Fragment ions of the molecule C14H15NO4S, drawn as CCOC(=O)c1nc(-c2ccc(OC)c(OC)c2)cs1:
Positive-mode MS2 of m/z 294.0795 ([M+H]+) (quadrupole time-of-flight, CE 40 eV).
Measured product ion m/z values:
146.007 3
147.045 7
160.021 3
162.002 9
162.068 30
173.035 7
174.001 16
176.016 5
177.025 6
189.025 100
189.996 26
191.021 5
205.020 68
207.017 5
220.043 37
